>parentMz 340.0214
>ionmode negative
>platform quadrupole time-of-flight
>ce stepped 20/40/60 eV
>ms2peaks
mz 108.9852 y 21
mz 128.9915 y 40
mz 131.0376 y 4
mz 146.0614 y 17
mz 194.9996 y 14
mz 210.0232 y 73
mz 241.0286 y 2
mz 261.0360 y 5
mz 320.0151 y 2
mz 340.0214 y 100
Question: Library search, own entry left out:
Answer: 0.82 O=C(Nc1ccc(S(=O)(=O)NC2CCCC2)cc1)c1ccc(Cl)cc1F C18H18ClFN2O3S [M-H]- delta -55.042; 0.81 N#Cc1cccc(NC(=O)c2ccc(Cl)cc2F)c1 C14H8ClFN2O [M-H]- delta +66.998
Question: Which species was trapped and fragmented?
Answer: [M-H]-
Question: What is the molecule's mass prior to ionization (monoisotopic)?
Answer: 341.0289
Question: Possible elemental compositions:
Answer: C15H13ClFNO3S (-0.6 ppm), C14H5F2N7S (-2.5 ppm), C9H11ClF2N5O3P (+9.0 ppm), C8H13ClF4N3O3P (-9.5 ppm); 115 CHNOPSFCl formulas within 10 ppm
Question: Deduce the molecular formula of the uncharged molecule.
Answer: C15H13ClFNO3S
Question: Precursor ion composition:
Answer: C15H12ClFNO3S-
Question: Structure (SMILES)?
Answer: c1(CS(C)(=O)=O)cccc(NC(=O)c2ccc(Cl)cc2F)c1
